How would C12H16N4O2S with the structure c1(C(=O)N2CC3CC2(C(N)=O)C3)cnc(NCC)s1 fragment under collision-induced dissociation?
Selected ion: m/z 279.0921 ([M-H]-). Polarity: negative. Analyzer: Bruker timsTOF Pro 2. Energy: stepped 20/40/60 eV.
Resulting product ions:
Big peaks [30-100%]: 127.034; 97.995; 279.092; 151.051. Small peaks [0-5%]: 209.039.
CCS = 166.4
